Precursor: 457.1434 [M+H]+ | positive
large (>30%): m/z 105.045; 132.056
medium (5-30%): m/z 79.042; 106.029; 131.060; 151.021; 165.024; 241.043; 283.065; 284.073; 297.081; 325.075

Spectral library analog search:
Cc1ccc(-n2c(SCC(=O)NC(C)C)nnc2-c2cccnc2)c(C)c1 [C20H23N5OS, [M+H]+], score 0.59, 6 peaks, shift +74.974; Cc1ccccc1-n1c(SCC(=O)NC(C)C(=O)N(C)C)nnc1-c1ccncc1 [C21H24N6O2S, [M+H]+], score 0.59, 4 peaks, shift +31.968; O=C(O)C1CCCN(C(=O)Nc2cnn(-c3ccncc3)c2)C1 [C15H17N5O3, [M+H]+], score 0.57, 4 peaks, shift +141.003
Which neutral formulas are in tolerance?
C19H26ClF4N2O2P (+1.0 ppm), C24H20N6O2S (-1.6 ppm), C17H27Cl2F5N2O2 (-1.9 ppm), C20H28ClF3O4S (+2.7 ppm), C19H24N2O11 (-4.1 ppm); 162 CHNOPSFCl formulas within 5 ppm
Best-fit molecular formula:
C24H20N6O2S
Which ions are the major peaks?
297.081 C15H13N4OS+; 283.065 C14H11N4OS+; 131.060 C8H7N2+; 79.042 C5H5N+
Top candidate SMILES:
COc1ccc(-n2c(SCc3nc(-c4ccc(C)cc4)no3)nnc2-c2ccncc2)cc1
Name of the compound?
JW74
Which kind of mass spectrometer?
Orbitrap ID-X
Which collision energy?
NCE 45
